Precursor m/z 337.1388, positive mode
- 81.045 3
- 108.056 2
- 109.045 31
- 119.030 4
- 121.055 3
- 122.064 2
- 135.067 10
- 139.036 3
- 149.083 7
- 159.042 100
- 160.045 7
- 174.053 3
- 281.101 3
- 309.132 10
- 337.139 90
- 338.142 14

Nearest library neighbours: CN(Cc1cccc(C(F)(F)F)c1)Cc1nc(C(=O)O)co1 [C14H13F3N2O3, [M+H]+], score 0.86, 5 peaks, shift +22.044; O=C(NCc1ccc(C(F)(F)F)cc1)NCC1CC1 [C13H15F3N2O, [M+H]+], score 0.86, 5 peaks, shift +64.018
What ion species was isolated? [M+H]+
Which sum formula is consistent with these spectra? C15H15F3N6
Annotate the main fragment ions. 174.053 C8H7F3N+, 159.042 C8H6F3+, 139.036 C8H5F2+, 119.030 C8H4F+, 109.045 C7H6F+
Output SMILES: CCN(Cc1ccc(C(F)(F)F)cc1)c1ncnc2c1nnn2C
Instrument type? Bruker timsTOF Pro 2
Which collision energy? 20/40/60 eV combined
Collision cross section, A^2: 176.9
